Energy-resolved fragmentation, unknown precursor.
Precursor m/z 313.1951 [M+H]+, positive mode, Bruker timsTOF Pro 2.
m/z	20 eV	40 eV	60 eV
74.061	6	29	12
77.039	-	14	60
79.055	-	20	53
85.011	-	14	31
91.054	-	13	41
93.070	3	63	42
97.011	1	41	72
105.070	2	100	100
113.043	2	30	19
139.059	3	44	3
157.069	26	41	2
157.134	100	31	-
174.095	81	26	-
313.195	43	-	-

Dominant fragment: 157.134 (C8H17N2O+) at low energy, 105.070 (C8H9+) at high energy.
1. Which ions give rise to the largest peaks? 174.095 C8H16NOS+, 157.134 C8H17N2O+, 157.069 C8H13OS+, 139.059 C8H11S+, 113.043 C6H9S+, 105.070 C8H9+, 97.011 C5H5S+, 93.070 C7H9+
2. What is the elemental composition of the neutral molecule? C16H28N2O2S
3. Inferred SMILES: CCC1(CNC(=O)NC2CCOC3(CCSC3)C2)CCC1
